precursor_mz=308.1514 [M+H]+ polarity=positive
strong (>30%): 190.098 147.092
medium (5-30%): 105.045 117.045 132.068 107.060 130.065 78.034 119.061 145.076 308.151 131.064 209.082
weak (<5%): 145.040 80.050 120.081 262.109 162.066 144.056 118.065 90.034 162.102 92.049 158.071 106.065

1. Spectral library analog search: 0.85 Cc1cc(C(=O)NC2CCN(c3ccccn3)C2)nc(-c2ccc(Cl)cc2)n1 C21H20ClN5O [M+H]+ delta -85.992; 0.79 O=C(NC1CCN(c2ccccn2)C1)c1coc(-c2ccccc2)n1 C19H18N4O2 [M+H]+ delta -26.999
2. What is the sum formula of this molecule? C17H17N5O
3. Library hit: 5-cyano-6-methyl-N-[1-(pyridin-3-yl)pyrrolidin-3-yl]pyridine-2-carboxamide
4. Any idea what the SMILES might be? Cc1nc(C(=O)NC2CCN(c3cccnc3)C2)ccc1C#N
5. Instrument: Bruker timsTOF Pro 2
6. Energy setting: 40 eV
7. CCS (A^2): 182.9
